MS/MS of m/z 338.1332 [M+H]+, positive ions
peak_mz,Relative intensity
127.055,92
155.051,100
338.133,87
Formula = C19H19N3OS
Fragments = 155.051 C11H7O+; 127.055 C10H7+
Smiles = O=C(Nc1nc(C2CCNCC2)cs1)c1cccc2ccccc12
Instrument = Bruker timsTOF Pro 2
Collision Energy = 20/40/60 eV combined
Ccs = 184.5
